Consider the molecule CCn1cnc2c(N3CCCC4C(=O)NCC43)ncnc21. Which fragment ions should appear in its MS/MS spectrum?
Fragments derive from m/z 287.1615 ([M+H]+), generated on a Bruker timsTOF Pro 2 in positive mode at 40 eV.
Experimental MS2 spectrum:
strong (>30%): 136.064 [C5H6N5+] 176.096 186.076 [C9H8N5+] 186.091 188.093 [C9H10N5+] 242.143 244.154 [C13H18N5+] 270.135 [C14H16N5O+] 271.132 [C13H15N6O+] 287.158
medium (5-30%): 187.100
